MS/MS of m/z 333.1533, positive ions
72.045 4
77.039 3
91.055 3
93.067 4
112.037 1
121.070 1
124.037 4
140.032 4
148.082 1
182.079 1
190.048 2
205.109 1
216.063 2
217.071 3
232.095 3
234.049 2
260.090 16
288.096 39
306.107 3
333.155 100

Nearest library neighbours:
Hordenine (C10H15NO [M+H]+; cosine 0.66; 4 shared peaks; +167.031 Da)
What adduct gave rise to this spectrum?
[M+H]+
Possible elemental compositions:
C14H19F3N4O2 (0.0 ppm), C12H24N6OS2 (+2.2 ppm), C12H21FN6O2S (+8.9 ppm); 49 CHNOPSFCl formulas within 10 ppm
Suggest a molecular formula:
C14H19F3N4O2
Major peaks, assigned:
288.096 C12H13F3N3O2+, 140.032 C4H5F3NO+, 124.037 C4H5F3N+, 72.045 C3H6NO+
From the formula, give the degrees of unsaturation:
6
Suggested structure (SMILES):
CN(C)C(=O)c1ccc(N2CC(C(F)(F)F)OC(C)(C)C2)nn1
MS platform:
Bruker timsTOF Pro 2
Which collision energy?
20/40/60 eV combined
CCS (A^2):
177.8
